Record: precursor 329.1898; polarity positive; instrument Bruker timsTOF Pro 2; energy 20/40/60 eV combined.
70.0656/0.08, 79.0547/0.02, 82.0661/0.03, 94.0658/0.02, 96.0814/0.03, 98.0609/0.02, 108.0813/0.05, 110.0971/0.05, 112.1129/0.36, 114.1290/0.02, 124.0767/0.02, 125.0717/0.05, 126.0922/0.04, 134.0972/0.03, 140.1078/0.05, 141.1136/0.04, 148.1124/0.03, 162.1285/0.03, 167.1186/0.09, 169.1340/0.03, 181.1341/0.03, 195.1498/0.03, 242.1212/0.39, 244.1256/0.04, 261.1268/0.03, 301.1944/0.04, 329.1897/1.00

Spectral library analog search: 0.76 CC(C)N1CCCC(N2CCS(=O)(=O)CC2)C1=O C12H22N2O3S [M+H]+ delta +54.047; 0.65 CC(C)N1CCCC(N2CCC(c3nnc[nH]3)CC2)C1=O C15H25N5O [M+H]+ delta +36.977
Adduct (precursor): [M+H]+
Predicted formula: C16H28N2O3S
Annotation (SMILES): CC(C)N1CCCC(N2CCC3(CCC3)S(=O)(=O)CC2)C1=O
